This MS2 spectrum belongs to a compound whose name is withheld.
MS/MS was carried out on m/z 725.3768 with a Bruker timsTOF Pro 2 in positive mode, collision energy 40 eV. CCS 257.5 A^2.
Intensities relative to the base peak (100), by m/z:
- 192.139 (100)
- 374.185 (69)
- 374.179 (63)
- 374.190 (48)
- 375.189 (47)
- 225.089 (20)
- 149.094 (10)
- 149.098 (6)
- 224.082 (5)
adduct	[2M+Na]+
neutral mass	351.1947
formula	C21H25N3O2
groups	tertiary amine; benzene ring
smiles	Cc1ccc(-c2noc(CN(C)Cc3cccc(OC(C)C)c3)n2)cc1
